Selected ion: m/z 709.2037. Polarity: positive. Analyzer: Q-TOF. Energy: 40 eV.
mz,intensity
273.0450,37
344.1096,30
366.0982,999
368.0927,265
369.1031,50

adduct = [2M+Na]+
formula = C18H18ClN3O2
